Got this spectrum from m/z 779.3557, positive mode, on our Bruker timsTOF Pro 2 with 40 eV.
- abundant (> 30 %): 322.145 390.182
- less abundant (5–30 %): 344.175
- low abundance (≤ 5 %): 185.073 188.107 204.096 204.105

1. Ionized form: [2M+H]+
2. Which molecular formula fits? C23H23N3O3
3. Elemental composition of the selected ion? C46H47N6O6+
4. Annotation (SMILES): O=C(c1ccc(Cn2cccn2)cc1)N1CCC(C(=O)O)(c2ccccc2)CC1
